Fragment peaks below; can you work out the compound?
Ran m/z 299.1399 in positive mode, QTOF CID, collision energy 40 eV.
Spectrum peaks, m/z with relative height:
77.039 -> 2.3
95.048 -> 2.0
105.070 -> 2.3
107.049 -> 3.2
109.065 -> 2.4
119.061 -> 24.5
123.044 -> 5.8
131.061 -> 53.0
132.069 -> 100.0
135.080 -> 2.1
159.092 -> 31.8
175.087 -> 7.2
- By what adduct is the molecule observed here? [M+H]+
- What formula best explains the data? C17H18N2O3
- What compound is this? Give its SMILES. O(C)c1ccc(OCC(O)Cn2cnc3ccccc32)cc1
